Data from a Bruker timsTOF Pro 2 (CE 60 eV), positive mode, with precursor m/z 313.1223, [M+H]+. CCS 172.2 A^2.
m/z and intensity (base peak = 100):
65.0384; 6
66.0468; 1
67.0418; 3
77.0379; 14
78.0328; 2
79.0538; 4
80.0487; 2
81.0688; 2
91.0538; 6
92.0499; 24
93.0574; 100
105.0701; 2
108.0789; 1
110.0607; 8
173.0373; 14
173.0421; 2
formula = C14H20N2O4S
smiles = Cc1ccc(S(=O)(=O)NC2CC(O)C23CCOCC3)cn1
name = N-[(1R,3R)-3-hydroxy-7-oxaspiro[3.5]nonan-1-yl]-6-methylpyridine-3-sulfonamide
